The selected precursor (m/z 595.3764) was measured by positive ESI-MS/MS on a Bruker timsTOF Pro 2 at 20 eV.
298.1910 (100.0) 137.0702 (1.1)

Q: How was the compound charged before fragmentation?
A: [2M+H]+
Q: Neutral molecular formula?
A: C18H23N3O
Q: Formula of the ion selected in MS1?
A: C36H47N6O2+
Q: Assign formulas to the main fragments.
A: 298.1910 C18H24N3O+
Q: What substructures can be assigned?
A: amide; benzene ring; pyrazole
Q: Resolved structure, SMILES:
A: CC(C)c1[nH]ncc1C(=O)NCC1CCCc2ccccc21
